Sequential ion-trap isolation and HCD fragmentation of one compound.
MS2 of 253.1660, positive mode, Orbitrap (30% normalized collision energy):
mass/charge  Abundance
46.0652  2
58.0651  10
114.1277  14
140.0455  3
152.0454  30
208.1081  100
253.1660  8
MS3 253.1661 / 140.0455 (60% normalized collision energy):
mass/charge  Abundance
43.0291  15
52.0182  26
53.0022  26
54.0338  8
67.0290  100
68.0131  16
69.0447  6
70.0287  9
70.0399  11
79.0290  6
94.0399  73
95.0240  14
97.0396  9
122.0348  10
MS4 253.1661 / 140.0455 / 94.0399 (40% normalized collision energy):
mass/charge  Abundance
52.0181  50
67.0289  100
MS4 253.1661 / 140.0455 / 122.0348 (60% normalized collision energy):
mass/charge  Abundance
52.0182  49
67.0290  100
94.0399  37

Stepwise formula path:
C12H21N4O2+, minus C7H15N gives C5H6N3O2+, minus CH2O2 gives C4H4N3+
C12H21N4O2+, minus C7H15N gives C5H6N3O2+, minus H2O gives C5H4N3O+
The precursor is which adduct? [M+H]+. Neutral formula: C12H20N4O2. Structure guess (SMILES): CN(C)CC(C)(C)CNc1ncc(C(=O)O)cn1.
